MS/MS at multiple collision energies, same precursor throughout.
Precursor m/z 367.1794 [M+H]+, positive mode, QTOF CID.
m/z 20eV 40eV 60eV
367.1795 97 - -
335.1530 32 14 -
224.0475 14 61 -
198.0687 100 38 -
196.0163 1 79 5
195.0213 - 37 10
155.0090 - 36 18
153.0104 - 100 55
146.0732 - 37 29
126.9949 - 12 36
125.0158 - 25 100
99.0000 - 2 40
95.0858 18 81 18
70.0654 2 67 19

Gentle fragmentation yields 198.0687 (C10H13ClNO+) as the main ion, while stronger fragmentation makes 125.0158 (C7H6Cl+) the main ion.
Question: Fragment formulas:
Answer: 335.1530 C18H24ClN2O2+, 224.0475 C11H11ClNO2+, 198.0687 C10H13ClNO+, 196.0163 C9H7ClNO2+, 195.0213 C10H8ClO2+, 153.0104 C8H6ClO+, 126.9949 C6H4ClO+, 125.0158 C7H6Cl+
Question: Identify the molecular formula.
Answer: C19H27ClN2O3
Question: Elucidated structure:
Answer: Clc1ccccc1OC1CCN(C(=O)NCC2(CCOC)CCC2)C1
